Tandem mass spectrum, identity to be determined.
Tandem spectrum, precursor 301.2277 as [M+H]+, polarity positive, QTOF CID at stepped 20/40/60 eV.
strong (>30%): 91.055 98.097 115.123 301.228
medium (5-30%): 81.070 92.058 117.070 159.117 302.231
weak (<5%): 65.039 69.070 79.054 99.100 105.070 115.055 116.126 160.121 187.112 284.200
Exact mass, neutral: 300.2202
Molecular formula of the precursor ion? C19H29N2O+
Assigned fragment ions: 115.123 C6H15N2+, 98.097 C6H12N+, 91.055 C7H7+
Fragment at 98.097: C6H12N+
To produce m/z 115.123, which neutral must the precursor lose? C13H14O
Peaks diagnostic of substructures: 91.055 = benzyl/tropylium
Anyone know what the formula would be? C19H28N2O
RDB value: 7
What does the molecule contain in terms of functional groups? amide, primary amine, benzene ring, piperidine
Proposed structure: NC1CCN(C(=O)C2CCC(c3ccccc3)CC2)C(C)C1
Compound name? 2-methyl-1-(4-phenylcyclohexanecarbonyl)piperidin-4-amine
